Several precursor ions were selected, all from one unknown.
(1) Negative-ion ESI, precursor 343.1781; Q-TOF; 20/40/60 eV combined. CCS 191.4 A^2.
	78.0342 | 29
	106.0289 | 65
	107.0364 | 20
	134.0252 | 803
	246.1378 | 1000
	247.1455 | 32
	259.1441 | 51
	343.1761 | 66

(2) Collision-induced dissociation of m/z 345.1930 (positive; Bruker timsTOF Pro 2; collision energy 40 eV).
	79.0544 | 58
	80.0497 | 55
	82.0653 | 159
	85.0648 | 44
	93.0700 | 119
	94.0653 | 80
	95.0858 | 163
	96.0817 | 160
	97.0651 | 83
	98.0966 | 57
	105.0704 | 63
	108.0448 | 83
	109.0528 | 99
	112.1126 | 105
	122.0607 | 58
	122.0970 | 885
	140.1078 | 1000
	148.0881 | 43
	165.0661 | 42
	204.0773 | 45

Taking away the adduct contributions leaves 344.1854 from 343.1781 as [M-H]-; 344.1857 from 345.1930 as [M+H]+.
Question: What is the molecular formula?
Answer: C18H24N4O3
Question: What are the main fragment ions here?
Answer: from the [M+H]+ precursor, 140.1078 C8H14NO+, 122.0970 C8H12N+, 96.0817 C6H10N+, 95.0858 C7H11+, 82.0653 C5H8N+
Question: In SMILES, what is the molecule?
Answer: Cc1noc(COc2ccc(NC(=O)CCC3CCNCC3)cc2)n1
